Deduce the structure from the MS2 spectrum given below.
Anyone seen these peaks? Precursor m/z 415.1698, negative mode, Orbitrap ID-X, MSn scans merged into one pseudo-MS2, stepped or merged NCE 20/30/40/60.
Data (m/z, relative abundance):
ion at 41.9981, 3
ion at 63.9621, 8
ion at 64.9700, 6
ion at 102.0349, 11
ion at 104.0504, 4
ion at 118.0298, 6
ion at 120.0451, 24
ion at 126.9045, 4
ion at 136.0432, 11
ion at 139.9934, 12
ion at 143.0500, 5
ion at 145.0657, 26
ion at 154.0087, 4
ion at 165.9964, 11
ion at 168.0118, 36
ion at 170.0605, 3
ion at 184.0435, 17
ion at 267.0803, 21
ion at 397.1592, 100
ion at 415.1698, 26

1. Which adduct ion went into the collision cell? [M-H]-
2. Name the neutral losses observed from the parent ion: H2O (water) to 397.1592
3. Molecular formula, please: C22H28N2O4S
4. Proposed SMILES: CCN(CC)S(=O)(=O)c1ccc(CNC(=O)C2(O)CCc3ccccc3C2)cc1
5. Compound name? N-{[4-(diethylsulfamoyl)phenyl]methyl}-2-hydroxy-1,2,3,4-tetrahydronaphthalene-2-carboxamide
